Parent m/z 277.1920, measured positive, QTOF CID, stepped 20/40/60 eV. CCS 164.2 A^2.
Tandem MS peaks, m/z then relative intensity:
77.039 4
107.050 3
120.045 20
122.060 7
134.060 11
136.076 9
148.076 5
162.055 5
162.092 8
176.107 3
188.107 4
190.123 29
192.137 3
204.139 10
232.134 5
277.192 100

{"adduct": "[M+H]+", "formula": "C16H24N2O2", "smiles": "CCNC(=O)COc1ccccc1N1CCCC(C)C1"}
